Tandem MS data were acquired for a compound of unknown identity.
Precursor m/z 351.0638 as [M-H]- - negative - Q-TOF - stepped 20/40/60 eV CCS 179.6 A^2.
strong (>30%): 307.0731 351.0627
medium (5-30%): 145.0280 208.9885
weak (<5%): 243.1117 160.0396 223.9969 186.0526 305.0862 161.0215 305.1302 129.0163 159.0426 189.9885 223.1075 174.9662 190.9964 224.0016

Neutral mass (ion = [M-H]-): 351.0638 + 1.0073 = 352.0711 Da.
Of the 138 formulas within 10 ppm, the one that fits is C13H15F3N2O4S (+1.7 ppm, RDBE 6).
The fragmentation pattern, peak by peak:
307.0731 C12H14F3N2O2S-, loss of carbon dioxide (CO2)
208.9885 C7H4F3O2S-, loss of C6H10N2O2
Each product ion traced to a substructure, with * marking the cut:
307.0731 *CN1CCN(S(=O)(=O)c2cccc(C(F)(F)F)c2)CC1
208.9885 *S(=O)(=O)c1cccc(C(F)(F)F)c1
What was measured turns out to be O=C(O)CN1CCN(S(=O)(=O)c2cccc(C(F)(F)F)c2)CC1, i.e. C13H15F3N2O4S.
